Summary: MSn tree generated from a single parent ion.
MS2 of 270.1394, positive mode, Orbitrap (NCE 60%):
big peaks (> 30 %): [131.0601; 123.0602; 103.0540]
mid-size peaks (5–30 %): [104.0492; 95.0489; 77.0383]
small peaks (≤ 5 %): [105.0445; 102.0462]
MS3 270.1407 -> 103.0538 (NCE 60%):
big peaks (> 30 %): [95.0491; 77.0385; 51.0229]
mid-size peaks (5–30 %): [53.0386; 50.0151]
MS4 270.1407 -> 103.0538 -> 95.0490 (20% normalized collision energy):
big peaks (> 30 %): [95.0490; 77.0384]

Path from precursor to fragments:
C16H17FN3+ -(C8H10FN3)-> C8H7+
Identify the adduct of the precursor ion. [M+H]+
Elemental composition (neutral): C16H16FN3
Annotated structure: CC(NCc1ccc2cn[nH]c2c1)c1ccccc1F
